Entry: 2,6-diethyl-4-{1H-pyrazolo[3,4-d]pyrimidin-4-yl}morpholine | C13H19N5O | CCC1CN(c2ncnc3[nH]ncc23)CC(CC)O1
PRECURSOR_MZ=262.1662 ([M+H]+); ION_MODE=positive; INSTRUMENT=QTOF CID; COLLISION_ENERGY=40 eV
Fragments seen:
high (above 30% of base peak) at m/z 262.1670, 148.0626, 190.1094, 121.0523.
mid (5-30%) at m/z 136.0629, 163.0990, 149.0700, 175.0863.
